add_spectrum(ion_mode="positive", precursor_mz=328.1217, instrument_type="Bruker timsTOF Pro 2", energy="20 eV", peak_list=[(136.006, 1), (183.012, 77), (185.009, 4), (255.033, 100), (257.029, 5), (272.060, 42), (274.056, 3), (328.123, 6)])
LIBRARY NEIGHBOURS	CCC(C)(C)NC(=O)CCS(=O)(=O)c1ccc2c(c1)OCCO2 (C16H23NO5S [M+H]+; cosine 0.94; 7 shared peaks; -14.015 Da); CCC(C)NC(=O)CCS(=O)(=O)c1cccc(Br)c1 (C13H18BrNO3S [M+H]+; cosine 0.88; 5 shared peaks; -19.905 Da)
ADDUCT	[M+H]+
NEUTRAL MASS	327.1140
FORMULA	C15H21NO5S
FRAGMENTS	272.060 C11H14NO5S+, 255.033 C11H11O5S+, 183.012 C8H7O3S+
SMILES	CC(C)(C)NC(=O)CCS(=O)(=O)c1ccc2c(c1)OCCO2
